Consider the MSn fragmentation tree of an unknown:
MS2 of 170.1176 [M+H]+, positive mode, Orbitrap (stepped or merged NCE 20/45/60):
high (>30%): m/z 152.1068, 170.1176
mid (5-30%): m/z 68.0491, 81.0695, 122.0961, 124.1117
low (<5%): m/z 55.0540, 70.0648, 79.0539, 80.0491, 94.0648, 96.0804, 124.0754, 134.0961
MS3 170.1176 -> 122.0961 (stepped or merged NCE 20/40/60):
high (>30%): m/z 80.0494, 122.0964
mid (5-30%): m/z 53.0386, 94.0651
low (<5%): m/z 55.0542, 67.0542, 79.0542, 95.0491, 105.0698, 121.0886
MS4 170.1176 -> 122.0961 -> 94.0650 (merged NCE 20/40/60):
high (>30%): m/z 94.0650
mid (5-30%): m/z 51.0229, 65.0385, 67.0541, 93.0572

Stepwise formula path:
C9H16NO2+ -(CH4O2)-> C8H12N+ -(C2H4)-> C6H8N+
{"formula": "C9H15NO2", "smiles": "O=C(O)C1CC2CCCCN2C1"}
